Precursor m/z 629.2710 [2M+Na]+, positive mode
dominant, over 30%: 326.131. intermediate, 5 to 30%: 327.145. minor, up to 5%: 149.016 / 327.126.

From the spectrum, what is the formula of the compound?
C16H21N3OS
Major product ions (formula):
326.131 C16H21N3NaOS+; 149.016 C5H6N2NaS+
Structure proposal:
CCN(C)C(C(=O)NCc1csc(C)n1)c1ccccc1
MS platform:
Bruker timsTOF Pro 2
Energy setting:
40 eV
CCS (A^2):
245.8
